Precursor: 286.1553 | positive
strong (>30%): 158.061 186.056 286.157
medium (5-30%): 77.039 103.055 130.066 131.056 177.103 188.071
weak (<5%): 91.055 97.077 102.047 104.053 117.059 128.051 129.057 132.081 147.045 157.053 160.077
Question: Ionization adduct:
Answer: [M+H]+
Question: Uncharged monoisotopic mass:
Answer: 285.1477
Question: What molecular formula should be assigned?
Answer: C16H19N3O2
Question: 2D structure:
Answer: Cc1nc(-c2ccco2)ccc1C(=O)N1CCN(C)CC1
Question: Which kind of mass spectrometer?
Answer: Bruker timsTOF Pro 2
Question: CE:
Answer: stepped 20/40/60 eV
Question: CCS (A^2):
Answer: 169.5
